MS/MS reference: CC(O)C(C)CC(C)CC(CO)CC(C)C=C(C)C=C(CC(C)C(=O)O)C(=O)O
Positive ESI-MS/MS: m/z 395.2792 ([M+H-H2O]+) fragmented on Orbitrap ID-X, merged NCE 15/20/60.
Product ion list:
|M/Z|Relative intensity [%]|label|
|---:|---:|---:|
|55.054|34|C4H7+|
|67.054|24|C5H7+|
|69.070|26|C5H9+|
|81.070|37|C6H9+|
|93.070|24|C7H9+|
|95.085|29|C7H11+|
|107.085|25|C8H11+|
|109.101|25|C8H13+|
|177.164|70|C13H21+|
|341.247|51|C23H33O2+|
|359.258|100|C23H35O3+|
|377.268|48|C23H37O4+|
